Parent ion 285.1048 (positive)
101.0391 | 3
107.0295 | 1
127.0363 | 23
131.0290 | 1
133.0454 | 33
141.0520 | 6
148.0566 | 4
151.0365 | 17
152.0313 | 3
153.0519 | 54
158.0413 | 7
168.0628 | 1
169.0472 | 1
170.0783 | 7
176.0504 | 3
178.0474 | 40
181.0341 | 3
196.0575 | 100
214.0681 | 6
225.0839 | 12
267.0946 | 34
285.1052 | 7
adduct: [M+H]+
formula: C13H14F2N2O3
fragments: 196.0575 C10H8F2NO+; 178.0474 C10H6F2N+; 153.0519 C9H7F2+
name: 3-[(5,7-difluoro-1,2,3,4-tetrahydroisoquinoline-2-carbonyl)amino]propanoic acid
smiles: O=C(O)CCNC(=O)N1CCc2c(F)cc(F)cc2C1
instrument: Bruker timsTOF Pro 2
collision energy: 20/40/60 eV combined
ccs: 163.2
